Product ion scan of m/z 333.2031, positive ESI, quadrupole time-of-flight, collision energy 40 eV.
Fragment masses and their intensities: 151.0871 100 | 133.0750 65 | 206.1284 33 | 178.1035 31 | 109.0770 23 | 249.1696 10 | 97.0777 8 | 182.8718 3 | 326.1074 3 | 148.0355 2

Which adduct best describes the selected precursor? [M+H]+
Which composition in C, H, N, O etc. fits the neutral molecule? C16H24N6O2
Ion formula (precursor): C16H25N6O2+
Key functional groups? amide; tertiary amine; piperazine; pyrazole
Resolved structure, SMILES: Cc1noc(C2CN(C(=O)c3cn(C)nc3C(C)C)CCN2C)n1
